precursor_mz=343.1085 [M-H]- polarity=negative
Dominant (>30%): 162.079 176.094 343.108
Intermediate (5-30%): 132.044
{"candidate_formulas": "C11H14F2N8O3 (+0.2 ppm), C16H17ClN6O (+1.6 ppm), C15H22FN2O2PS (+9.9 ppm); 81 CHNOPSFCl formulas within 10 ppm", "formula": "C16H17ClN6O", "fragments": "176.094 C8H10N5-, 162.079 C7H8N5-, 132.044 C8H6NO-", "smiles": "Cc1ccc(NC(=O)Cn2cnc3c(N(C)C)ncnc32)cc1Cl", "instrument": "Bruker timsTOF Pro 2", "collision_energy": "20 eV", "ccs": "187.5"}
